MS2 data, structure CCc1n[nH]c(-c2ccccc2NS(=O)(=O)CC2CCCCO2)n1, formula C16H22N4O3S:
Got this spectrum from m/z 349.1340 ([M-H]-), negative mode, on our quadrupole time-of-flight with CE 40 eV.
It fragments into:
strong (>30%): 186.091 187.099 [C10H11N4-]
medium (5-30%): 172.075
